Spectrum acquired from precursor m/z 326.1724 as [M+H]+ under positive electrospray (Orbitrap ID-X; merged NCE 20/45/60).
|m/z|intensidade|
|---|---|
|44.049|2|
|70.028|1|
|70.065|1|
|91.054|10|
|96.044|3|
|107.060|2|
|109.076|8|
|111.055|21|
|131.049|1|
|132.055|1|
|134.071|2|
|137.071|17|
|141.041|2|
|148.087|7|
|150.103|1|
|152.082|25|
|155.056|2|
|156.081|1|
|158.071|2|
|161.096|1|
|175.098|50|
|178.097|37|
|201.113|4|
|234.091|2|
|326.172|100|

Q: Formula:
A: C16H19N7O
Q: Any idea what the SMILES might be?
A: COc1cc(N2CCN(c3ncnc4cc(C)[nH]c34)CC2)ncn1
